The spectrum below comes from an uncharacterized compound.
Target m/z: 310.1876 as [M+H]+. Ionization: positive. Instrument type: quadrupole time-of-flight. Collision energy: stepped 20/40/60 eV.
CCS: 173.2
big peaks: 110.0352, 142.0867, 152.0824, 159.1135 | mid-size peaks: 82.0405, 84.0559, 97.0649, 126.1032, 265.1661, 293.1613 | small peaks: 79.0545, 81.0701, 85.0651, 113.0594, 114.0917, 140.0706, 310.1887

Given [M+H]+, one obtains M = 310.1876 - 1.0073 = 309.1803 Da.
Even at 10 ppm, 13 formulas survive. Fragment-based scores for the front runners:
C14H23N5O3 +0.8 ppm, 100%
C11H24FN5O4 -2.9 ppm, 42%
C12H20FN9 -7.3 ppm, 69%
C14H23F4N3 -8.0 ppm, 68%
C12H22F3N5O +8.7 ppm, 45%
C12H20FN9 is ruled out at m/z 159.1135, a fragment that C14H23N5O3 explains as C7H15N2O2+.
Assigned: C14H23N5O3; ppm error +0.8; rings + double bonds 6.
Fragment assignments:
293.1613 C14H21N4O3+, loss of ammonia (H3N)
159.1135 C7H15N2O2+, loss of C7H9N3O
152.0824 C7H10N3O+, loss of C7H14N2O2
142.0867 C7H12NO2+, loss of C7H12N4O
110.0352 C4H4N3O+, loss of C10H20N2O2
84.0559 C3H6N3+, loss of C11H18N2O3
82.0405 C3H4N3+, loss of C11H20N2O3
Fragment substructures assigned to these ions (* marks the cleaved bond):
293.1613 *C(=O)C1(CNC(=O)Nc2ccnn2CCC)CCOCC1
159.1135 *NCC1(C(N)=O)CCOCC1
152.0824 *C(=O)Nc1ccnn1CCC
142.0867 *CC1(C(N)=O)CCOCC1
Record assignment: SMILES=CCCn1nccc1NC(=O)NCC1(C(N)=O)CCOCC1; formula=C14H23N5O3
